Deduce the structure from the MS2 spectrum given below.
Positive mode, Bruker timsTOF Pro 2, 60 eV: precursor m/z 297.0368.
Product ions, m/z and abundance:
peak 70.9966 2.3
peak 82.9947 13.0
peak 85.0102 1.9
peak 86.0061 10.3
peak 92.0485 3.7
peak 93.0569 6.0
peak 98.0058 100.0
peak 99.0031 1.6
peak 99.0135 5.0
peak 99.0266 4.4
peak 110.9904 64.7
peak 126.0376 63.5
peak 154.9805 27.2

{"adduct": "[M+H]+", "neutral_mass": "296.0289", "precursor_ion": "C12H13N2O3S2+", "fragments": "154.9805 C6H3O3S+; 126.0376 C6H8NS+; 110.9904 C5H3OS+; 98.0058 C4H4NS+; 82.9947 C4H3S+", "formula": "C12H12N2O3S2", "groups": "carboxylic acid; amide; thiophene; thiazole", "smiles": "CCC(NC(=O)c1ccc(C(=O)O)s1)c1nccs1"}
